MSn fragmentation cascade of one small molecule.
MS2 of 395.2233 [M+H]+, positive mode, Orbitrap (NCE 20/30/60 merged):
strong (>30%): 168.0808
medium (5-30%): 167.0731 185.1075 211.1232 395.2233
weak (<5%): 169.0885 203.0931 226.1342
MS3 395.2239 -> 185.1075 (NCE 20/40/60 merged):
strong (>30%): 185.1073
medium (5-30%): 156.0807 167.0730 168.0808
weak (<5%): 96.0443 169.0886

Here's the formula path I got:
C26H27N4+ -(C14H14N2)-> C12H13N2+
{"formula": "C26H26N4", "smiles": "c1ccc(-c2ccc(CNCCNCc3ccc(-c4ccccn4)cc3)cc2)nc1"}
